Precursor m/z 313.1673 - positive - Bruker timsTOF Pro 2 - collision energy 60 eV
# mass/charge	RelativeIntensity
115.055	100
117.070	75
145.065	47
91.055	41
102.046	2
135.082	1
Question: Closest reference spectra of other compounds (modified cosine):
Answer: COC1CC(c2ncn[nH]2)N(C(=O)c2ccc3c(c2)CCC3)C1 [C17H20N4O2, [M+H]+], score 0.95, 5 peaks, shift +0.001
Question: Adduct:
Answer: [M+H]+
Question: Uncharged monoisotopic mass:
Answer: 312.1586
Question: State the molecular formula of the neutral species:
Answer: C17H20N4O2
Question: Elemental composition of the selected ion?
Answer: C17H21N4O2+
Question: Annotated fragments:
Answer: 145.065 C10H9O+; 117.070 C9H9+; 115.055 C9H7+; 91.055 C7H7+
Question: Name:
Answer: 4-(2,3-dihydro-1H-indene-5-carbonyl)-2-(3-methyl-1H-1,2,4-triazol-5-yl)morpholine
Question: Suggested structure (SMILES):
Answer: Cc1n[nH]c(C2CN(C(=O)c3ccc4c(c3)CCC4)CCO2)n1
